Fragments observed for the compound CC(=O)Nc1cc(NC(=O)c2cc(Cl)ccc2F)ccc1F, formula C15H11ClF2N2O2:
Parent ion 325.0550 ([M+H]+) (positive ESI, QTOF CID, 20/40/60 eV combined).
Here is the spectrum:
156.986; 1.00 | 325.055; 0.57 | 283.045; 0.41 | 128.991; 0.35 | 128.051; 0.16 | 307.044; 0.12 | 110.040; 0.09 | 265.034; 0.07 | 108.045; 0.05 | 108.984; 0.05 | 125.051; 0.04 | 83.029; 0.04
Collision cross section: 170.8
